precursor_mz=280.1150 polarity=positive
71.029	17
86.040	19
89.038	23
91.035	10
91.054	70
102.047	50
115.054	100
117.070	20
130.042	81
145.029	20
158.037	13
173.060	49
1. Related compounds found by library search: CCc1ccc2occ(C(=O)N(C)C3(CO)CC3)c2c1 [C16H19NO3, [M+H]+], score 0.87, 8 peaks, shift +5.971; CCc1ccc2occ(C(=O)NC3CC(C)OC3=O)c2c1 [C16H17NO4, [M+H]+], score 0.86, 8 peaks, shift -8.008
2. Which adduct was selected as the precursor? [M+H]+
3. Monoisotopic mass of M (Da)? 279.1071
4. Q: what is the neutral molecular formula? C15H15F2NO2
5. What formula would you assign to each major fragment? 130.042 C9H6O+, 115.054 C9H7+, 91.054 C7H7+
6. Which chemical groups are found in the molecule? amide; benzene ring; pyrrolidine; furan
7. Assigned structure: CCc1ccc2occ(C(=O)N3CC(F)C(F)C3)c2c1
8. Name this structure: (3R,4S)-1-(5-ethyl-1-benzofuran-3-carbonyl)-3,4-difluoropyrrolidine
9. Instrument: Bruker timsTOF Pro 2
10. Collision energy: 60 eV
11. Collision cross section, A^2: 162.8
